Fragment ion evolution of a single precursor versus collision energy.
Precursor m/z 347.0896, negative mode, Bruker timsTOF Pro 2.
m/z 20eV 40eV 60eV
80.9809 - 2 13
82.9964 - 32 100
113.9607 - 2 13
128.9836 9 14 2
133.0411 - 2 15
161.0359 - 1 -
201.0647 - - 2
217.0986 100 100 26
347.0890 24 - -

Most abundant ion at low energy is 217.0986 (C12H13N2O2-); at high energy it is 82.9964 (C4H3S-).
Question: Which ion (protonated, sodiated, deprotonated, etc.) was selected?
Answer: [M-H]-
Question: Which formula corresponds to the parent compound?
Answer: C17H20N2O2S2
Question: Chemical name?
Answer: N-[3-(2,2-dimethylpropanamido)phenyl]-3-(methylsulfanyl)thiophene-2-carboxamide
Question: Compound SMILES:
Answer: CSc1ccsc1C(=O)Nc1cccc(NC(=O)C(C)(C)C)c1
